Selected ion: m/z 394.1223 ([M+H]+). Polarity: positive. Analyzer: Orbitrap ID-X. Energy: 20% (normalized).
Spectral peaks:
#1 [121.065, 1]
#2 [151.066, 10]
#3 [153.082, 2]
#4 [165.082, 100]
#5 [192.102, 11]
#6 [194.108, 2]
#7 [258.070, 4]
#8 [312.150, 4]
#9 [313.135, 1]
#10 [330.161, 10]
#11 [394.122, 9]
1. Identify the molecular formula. C18H20FN3O4S
2. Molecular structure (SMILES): Cc1cccc(OCC(=O)NCCN2c3cc(F)ccc3N(C)S2(=O)=O)c1
